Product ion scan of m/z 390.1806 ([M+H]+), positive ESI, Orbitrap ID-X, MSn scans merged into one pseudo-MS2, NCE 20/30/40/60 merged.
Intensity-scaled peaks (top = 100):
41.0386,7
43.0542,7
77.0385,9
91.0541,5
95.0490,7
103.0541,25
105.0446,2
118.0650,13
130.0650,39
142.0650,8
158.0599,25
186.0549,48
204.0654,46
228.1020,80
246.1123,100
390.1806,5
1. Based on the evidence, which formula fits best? C23H23N3O3
2. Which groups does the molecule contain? benzene ring; pyridine
3. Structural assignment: CCCn1cc(-c2nc(-c3ccccc3OCC)no2)c(=O)c2cc(C)ccc21
